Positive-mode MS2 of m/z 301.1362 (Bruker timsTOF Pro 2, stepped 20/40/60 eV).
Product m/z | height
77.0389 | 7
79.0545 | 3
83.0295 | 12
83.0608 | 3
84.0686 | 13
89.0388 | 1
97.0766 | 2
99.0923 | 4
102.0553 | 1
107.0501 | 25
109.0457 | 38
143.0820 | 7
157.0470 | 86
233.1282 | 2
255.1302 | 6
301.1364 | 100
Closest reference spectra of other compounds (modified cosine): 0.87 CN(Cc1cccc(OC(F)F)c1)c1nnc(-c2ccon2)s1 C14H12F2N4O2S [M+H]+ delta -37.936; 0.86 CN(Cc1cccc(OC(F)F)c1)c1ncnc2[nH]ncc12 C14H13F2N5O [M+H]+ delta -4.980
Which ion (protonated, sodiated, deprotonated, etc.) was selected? [M+H]+
Formula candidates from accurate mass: C15H22FO3P (-0.5 ppm), C7H18F2N8OS (-1.0 ppm), C14H18F2N2O3 (+1.2 ppm), C18H21O2P (+3.4 ppm), C9H21FN4O4S (+7.2 ppm); 36 CHNOPSFCl formulas within 10 ppm
Deduce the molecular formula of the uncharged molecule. C14H18F2N2O3
Precursor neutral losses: CH2O2 (formic acid (or H2O + CO)) to 255.1302
Functional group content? carboxylic acid, tertiary amine, benzene ring, piperazine
Can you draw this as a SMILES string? O=C(O)CN1CCN(Cc2cccc(OC(F)F)c2)CC1
